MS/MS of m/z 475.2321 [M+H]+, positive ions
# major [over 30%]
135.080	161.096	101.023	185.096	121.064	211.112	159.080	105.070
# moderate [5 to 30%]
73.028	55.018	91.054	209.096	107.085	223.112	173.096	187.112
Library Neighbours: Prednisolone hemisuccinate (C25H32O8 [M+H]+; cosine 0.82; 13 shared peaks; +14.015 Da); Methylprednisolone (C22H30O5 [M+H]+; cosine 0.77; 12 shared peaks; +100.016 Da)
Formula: C26H34O8
Instrument: Orbitrap ID-X
Collision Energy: NCE 60%
